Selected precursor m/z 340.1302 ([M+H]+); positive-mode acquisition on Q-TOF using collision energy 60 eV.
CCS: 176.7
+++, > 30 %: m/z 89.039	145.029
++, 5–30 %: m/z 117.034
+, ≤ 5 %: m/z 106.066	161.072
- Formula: C18H17N3O4
- Write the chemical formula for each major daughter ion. 145.029 C9H5O2+, 117.034 C8H5O+, 89.039 C7H5+
- What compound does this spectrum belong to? 5-[1-(1-benzofuran-3-carbonyl)piperidin-2-yl]-1H-pyrazole-4-carboxylic acid
- Enter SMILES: O=C(O)c1cn[nH]c1C1CCCCN1C(=O)c1coc2ccccc12
